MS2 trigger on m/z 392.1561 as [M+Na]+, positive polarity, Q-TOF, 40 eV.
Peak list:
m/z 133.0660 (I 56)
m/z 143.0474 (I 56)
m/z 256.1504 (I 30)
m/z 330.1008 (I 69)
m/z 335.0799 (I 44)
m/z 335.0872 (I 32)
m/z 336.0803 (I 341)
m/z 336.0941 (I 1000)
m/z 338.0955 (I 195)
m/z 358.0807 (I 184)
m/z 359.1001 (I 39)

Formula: C18H22F3N3O2
Smiles: Cc1ccc(CNC(=O)c2cnn(CC(F)(F)F)c2)c(OC(C)(C)C)c1
Name: N-{[2-(tert-butoxy)-4-methylphenyl]methyl}-1-(2,2,2-trifluoroethyl)-1H-pyrazole-4-carboxamide
